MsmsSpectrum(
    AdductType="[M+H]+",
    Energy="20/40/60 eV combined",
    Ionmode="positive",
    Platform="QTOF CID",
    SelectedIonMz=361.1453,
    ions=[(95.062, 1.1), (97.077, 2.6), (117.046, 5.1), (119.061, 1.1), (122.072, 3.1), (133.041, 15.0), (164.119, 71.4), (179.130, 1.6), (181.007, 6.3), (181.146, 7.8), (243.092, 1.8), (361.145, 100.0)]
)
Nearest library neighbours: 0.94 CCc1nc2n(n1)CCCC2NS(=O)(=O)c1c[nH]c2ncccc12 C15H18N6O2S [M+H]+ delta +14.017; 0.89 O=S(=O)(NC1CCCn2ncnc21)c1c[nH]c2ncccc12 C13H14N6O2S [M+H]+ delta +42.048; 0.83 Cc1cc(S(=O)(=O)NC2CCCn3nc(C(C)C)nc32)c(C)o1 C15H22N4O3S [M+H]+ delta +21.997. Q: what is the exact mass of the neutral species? 360.1368. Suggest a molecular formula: C16H20N6O2S. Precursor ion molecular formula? C16H21N6O2S+. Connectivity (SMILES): CC(C)c1nc2n(n1)CCCC2NS(=O)(=O)c1c[nH]c2ncccc12.
